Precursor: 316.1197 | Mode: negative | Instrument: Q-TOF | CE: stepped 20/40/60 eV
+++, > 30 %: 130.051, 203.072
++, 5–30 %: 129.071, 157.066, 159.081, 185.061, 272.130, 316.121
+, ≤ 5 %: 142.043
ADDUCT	[M-H]-
FORMULA	C17H19NO5
SMILES	Cc1cc2occ(CC(=O)N3CCOCC3C(=O)O)c2cc1C
